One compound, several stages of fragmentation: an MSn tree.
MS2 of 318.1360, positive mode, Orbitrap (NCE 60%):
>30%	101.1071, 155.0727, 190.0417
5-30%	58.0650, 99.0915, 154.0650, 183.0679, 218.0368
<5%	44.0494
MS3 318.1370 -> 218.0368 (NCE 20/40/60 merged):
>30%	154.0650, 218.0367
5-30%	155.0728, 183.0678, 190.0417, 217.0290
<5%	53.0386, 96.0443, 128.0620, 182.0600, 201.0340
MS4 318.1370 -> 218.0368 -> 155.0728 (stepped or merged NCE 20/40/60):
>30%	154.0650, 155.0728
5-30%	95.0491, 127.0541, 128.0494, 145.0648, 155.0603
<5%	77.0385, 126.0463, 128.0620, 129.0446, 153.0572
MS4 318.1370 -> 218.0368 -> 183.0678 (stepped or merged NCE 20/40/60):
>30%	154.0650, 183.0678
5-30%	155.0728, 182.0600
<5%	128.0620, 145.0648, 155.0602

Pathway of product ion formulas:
C17H21ClN3O+ -(C5H12N2)-> C12H9ClNO+ -(CClO)-> C11H9N+
C17H21ClN3O+ -(C5H12N2)-> C12H9ClNO+ -(Cl)-> C12H9NO+
ADDUCT	[M+H]+
FORMULA	C17H20ClN3O
SMILES	CN1CCN(C(=O)Cc2cccn2-c2cccc(Cl)c2)CC1
NAME	2-[1-(3-CHLOROPHENYL)-1H-PYRROL-2-YL]-1-(4-METHYLPIPERAZIN-1-YL)ETHAN-1-ONE
